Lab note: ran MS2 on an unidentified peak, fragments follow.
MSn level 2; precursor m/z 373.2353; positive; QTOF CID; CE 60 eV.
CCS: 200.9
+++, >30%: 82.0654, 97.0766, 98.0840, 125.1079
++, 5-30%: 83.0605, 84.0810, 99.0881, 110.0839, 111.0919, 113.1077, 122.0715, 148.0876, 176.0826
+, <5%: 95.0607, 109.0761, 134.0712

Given [M+H]+, one obtains M = 373.2353 - 1.0073 = 372.2280 Da.
Of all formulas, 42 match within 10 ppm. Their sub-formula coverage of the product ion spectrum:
C16H29FN6O3 -1.3 ppm, 96%
C19H28N6O2 +1.7 ppm, 98%
C14H29ClN10 +4.0 ppm, 98%
C14H26F2N10 -8.0 ppm, 96%
C17H27F3N6 +8.3 ppm, 96%
The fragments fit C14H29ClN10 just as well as C19H28N6O2, but the true formula is C19H28N6O2 (+1.7 ppm, RDBE 9).
My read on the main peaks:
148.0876 C8H10N3+, loss of C11H19N3O2
125.1079 C7H13N2+, loss of C12H16N4O2
98.0840 C5H10N2+, loss of C14H19N4O2
97.0766 C5H9N2+, loss of C14H20N4O2
82.0654 C5H8N+, loss of C14H21N5O2
Substructure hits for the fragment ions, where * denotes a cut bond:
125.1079 *CN1CCN(C(*)C)CC1
98.0840 *CN1CCN(*)CC1
97.0766 *c1cnn(C)c1C
Pretty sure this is c1(-c2cnn(C)c2C)cc(CN2CCN(C(C)C(=O)NC3CC3)CC2)on1 - formula checks out as C19H28N6O2.
